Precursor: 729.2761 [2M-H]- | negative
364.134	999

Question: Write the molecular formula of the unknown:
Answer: C17H23N3O4S
Question: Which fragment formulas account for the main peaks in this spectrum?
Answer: 364.134 C17H22N3O4S-
Question: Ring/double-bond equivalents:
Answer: 8
Question: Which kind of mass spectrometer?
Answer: Bruker timsTOF Pro 2
Question: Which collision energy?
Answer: 20 eV
Question: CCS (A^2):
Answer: 257.8
